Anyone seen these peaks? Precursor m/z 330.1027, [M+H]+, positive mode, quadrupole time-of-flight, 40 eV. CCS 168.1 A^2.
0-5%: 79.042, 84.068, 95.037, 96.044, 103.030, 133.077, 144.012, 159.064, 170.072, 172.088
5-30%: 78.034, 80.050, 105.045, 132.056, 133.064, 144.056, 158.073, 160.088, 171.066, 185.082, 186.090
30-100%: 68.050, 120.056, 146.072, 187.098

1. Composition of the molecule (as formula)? C15H15N5O2S
2. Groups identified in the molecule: nitrile, sulfonamide, pyridine, piperazine
3. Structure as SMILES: N#Cc1cccnc1N1CCN(S(=O)(=O)c2cccnc2)CC1
4. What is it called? 2-[4-(pyridine-3-sulfonyl)piperazin-1-yl]pyridine-3-carbonitrile
